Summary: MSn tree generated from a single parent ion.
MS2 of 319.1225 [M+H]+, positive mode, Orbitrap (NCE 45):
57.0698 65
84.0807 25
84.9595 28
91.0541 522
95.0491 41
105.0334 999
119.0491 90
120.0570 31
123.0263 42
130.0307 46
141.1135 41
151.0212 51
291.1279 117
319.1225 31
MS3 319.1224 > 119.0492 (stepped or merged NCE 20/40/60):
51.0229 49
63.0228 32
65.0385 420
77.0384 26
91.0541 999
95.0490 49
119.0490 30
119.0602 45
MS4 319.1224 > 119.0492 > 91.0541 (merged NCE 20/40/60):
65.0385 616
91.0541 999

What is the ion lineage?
C15H19N4O2S+ -(C7H12N4OS)-> C8H7O+ -(CO)-> C7H7+
FORMULA: C15H18N4O2S
SMILES: CC(C)(C)c1nnc(SCC(=O)c2ccccc2)n(N)c1=O
NAME: 4-amino-6-tert-butyl-3-[(2-oxo-2-phenylethyl)sulfanyl]-1,2,4-triazin-5(4H)-one
